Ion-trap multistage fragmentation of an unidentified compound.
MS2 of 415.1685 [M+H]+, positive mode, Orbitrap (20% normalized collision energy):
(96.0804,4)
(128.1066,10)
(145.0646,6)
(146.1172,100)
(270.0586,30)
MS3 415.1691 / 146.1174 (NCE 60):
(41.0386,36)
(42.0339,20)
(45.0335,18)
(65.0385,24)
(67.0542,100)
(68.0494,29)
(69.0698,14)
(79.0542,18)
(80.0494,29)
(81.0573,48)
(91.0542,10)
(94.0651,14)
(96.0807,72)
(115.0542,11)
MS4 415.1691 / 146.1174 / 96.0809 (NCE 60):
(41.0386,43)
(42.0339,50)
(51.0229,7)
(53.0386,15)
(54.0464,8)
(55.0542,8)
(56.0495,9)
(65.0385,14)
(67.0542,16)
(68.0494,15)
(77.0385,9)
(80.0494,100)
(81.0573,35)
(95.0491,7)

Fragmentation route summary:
C22H27N2O4S+, minus C15H11NO2S gives C7H16NO2+, minus CH6O2 gives C6H10N+
1. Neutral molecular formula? C22H26N2O4S
2. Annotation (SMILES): COCC1(O)CCN(C(=O)c2ccsc2NC(=O)c2ccc3c(c2)CCC3)CC1
